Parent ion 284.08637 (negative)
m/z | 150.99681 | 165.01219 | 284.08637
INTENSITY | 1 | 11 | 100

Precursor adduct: [M-H]-
Candidate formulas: C15H15N3OS (+0.2 ppm), C7H17ClFN7S (-0.8 ppm), C9H18Cl2FN5 (+4.6 ppm), C10H10F3N7 (-4.7 ppm); 13 CHNOPSFCl formulas within 5 ppm
Candidate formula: C15H15N3OS
Formula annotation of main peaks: 165.01219 C7H5N2OS-
SMILES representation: CC(NCc1nc(=O)c2sccc2[nH]1)c1ccccc1
Identify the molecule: 2-{[(1-phenylethyl)amino]methyl}-3H,4H-thieno[3,2-d]pyrimidin-4-one
Instrument: Orbitrap ID-X
Energy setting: 20% (normalized)
